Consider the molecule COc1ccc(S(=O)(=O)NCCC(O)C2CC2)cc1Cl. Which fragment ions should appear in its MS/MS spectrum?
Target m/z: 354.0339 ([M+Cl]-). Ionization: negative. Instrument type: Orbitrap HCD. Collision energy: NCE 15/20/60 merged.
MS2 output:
318.0571 | 1.00 = C13H17ClNO4S-; 219.9831 | 0.21 = C7H7ClNO3S-; 204.9596 | 0.09; 140.9979 | 0.09; 140.0027 | 0.08; 83.0496 | 0.02 = C5H7O-; 217.9668 | 0.02
